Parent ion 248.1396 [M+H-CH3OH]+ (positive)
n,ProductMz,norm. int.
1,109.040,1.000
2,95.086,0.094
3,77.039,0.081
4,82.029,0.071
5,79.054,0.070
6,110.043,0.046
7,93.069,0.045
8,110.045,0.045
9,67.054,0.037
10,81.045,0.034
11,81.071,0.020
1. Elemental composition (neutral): C14H21N3O3
2. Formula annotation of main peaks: 109.040 C5H5N2O+, 95.086 C7H11+, 77.039 C6H5+
3. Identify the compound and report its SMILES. COC(=O)CC1(NC(=O)c2cnn(C)c2)CCCCC1
4. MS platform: Bruker timsTOF Pro 2
5. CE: 60 eV
6. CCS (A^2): 156.0
